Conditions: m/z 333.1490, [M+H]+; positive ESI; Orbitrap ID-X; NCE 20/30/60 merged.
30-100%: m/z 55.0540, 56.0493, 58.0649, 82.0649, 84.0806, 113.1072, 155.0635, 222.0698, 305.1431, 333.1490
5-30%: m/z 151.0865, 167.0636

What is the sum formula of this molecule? C15H20N6OS. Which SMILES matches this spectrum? O=C(Nc1nc2c(s1)CCCC2)c1cn(C2CCNCC2)nn1.
